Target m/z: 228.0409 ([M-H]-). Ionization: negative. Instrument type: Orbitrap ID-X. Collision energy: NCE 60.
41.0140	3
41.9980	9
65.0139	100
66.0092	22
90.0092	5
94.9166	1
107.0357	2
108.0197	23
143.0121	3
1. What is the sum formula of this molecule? C6H8ClN7O
2. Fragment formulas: 90.0092 C4N3-; 66.0092 C2N3-; 41.9980 CNO-
3. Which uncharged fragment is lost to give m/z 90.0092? C2H7ClN4O
4. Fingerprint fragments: 41.9980 = cyanate
5. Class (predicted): Pyrazines
6. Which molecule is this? Amiloride
7. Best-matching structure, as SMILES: NC(N)=NC(=O)c1nc(Cl)c(N)nc1N
